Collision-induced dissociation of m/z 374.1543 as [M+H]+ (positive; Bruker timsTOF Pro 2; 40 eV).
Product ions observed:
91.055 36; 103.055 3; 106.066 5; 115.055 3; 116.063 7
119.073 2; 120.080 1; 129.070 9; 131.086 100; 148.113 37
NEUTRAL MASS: 373.1460
PRECURSOR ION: C19H24N3O3S+
FRAGMENTS: 148.113 C10H14N+, 131.086 C10H11+, 91.055 C7H7+
DIAGNOSTIC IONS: 91.055 = benzyl/tropylium
FORMULA: C19H23N3O3S
RDBE: 10
GROUPS: sulfonamide; urea; benzene ring
SMILES: C1CC1C(NC(=O)NCCc1ccc(S(N)(=O)=O)cc1)c1ccccc1
